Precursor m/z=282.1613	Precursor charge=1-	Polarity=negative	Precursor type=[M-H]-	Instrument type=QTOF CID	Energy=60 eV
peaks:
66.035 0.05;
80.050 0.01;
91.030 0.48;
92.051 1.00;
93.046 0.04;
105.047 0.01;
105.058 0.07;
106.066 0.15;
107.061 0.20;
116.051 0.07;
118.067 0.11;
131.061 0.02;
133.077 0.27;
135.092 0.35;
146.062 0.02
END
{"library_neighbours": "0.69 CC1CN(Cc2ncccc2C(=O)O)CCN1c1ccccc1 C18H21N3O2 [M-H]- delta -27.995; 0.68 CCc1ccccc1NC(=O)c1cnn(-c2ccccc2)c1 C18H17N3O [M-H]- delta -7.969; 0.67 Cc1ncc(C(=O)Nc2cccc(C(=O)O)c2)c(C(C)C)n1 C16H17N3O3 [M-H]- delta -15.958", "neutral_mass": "283.1685", "formula": "C17H21N3O", "fragments": "135.092 C8H11N2-; 133.077 C8H9N2-; 118.067 C8H8N-; 107.061 C6H7N2-; 106.066 C7H8N-; 105.058 C7H7N-; 92.051 C6H6N-; 91.030 C5H3N2-", "smiles": "O=C(CCN1CCCC1c1ccc[nH]1)Nc1ccccc1", "name": "N-phenyl-3-[2-(1H-pyrrol-2-yl)pyrrolidin-1-yl]propanamide"}
